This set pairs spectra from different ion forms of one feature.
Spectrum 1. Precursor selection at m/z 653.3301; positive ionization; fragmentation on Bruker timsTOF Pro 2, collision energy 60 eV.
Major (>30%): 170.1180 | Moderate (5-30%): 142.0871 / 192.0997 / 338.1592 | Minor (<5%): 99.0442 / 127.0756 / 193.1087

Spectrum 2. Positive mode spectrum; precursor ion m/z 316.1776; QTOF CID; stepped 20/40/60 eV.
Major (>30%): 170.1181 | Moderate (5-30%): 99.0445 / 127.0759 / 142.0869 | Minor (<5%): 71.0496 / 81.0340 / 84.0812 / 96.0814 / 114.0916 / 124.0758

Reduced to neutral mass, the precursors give 315.1704 from 653.3301 as [2M+Na]+; 315.1703 from 316.1776 as [M+H]+.
1. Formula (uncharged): C16H21N5O2
2. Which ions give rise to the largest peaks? from the [2M+Na]+ precursor, 338.1592 C16H21N5NaO2+, 192.0997 C9H15NNaO2+, 170.1180 C9H16NO2+, 142.0871 C7H12NO2+, 127.0756 C7H11O2+
3. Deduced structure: CCOC(=O)C1CCCN(Cc2nnnn2-c2ccccc2)C1
